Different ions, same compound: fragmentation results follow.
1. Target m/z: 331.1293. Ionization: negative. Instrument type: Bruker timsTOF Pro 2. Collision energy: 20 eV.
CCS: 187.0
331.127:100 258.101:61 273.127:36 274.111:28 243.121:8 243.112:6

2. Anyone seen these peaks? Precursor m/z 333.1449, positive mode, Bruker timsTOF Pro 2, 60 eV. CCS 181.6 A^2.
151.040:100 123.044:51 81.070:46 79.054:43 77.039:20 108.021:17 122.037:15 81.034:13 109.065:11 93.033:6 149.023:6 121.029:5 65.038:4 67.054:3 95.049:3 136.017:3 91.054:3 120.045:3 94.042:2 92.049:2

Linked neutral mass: 332.1366 from 331.1293 as [M-H]-; 332.1376 from 333.1449 as [M+H]+
Which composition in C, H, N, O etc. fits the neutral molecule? C17H20N2O5. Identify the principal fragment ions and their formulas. from the [M+H]+ precursor, 151.040 C8H7O3+; 123.044 C7H7O2+; 81.070 C6H9+; 79.054 C6H7+; 77.039 C6H5+. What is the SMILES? COc1cc(C(=O)NC(C)Cc2ccco2)ccc1OCC(N)=O.
